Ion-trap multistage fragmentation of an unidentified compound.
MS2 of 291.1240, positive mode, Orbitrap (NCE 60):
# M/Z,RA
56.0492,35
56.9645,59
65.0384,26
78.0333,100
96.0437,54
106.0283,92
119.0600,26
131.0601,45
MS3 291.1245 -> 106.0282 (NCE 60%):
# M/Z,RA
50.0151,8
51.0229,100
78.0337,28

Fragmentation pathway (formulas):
C17H15N4O+ -(C11H11N3)-> C6H4NO+
What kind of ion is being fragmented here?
[M+H-H2O]+
Predicted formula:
C17H16N4O2
Q: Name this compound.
nifenazone
Assigned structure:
Cc1c(NC(=O)c2cccnc2)c(=O)n(-c2ccccc2)n1C
